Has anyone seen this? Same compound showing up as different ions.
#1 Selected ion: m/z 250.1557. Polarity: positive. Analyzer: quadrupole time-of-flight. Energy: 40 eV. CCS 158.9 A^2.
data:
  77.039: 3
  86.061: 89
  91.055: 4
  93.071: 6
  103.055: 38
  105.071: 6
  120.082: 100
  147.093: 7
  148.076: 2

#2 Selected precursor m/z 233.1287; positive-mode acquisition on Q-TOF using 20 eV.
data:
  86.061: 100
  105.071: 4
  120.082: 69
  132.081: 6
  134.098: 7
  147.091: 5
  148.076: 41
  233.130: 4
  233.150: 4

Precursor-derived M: 249.1484 from 250.1557 as [M+H]+; 249.1480 from 233.1287 as [M+H-NH3]+.
{"formula": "C13H19N3O2", "fragments": "from the [M+H-NH3]+ precursor, 148.076 C9H10NO+, 134.098 C9H12N+, 132.081 C9H10N+, 120.082 C8H10N+, 86.061 C4H8NO+", "smiles": "NC(CNC(=O)C1COCCN1)c1ccccc1", "name": "N-(2-amino-2-phenylethyl)morpholine-3-carboxamide"}
